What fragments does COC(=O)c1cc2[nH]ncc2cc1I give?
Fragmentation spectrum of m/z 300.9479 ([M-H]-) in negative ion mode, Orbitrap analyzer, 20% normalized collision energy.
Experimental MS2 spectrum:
>30%: 300.9461 [C9H6IN2O2-] | 5-30%: 126.9041 [I-] / 173.0344 [C9H5N2O2-]
